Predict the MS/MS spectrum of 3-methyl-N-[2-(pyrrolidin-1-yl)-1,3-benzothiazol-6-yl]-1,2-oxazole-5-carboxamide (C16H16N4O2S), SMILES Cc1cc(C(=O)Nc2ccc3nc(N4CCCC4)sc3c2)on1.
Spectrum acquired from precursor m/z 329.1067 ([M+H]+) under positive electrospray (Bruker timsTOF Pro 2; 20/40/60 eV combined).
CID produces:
BIG PEAKS, >30%: 329.107 [C16H17N4O2S+]
MID-SIZE PEAKS, 5-30%: 161.017 [C8H5N2S+] / 177.012 [C8H5N2OS+] / 177.046 / 188.028 [C9H6N3S+] / 190.043 [C9H8N3S+] / 204.023 [C9H6N3OS+] / 219.081 / 230.075 [C12H12N3S+] / 246.070 [C12H12N3OS+] / 287.059 [C13H11N4O2S+]
SMALL PEAKS, <5%: 232.085
